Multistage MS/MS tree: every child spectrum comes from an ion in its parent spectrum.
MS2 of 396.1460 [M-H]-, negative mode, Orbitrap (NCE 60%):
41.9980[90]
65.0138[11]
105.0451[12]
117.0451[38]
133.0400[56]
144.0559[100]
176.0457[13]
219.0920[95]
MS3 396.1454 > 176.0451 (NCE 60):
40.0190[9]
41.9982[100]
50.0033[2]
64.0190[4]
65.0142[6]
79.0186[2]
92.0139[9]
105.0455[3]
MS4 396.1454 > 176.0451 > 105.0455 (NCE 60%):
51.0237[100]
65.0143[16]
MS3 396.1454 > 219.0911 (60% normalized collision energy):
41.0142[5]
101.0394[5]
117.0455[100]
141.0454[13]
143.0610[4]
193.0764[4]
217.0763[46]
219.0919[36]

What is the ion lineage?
C23H18N5O2- -(C8H7N3O2)-> C15H11N2-
Question: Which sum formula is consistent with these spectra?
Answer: C23H19N5O2
Question: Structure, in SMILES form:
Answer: O=C(NC(Cc1ccccc1)c1nc2ccccc2[nH]1)c1cc(-c2ccco2)[nH]n1
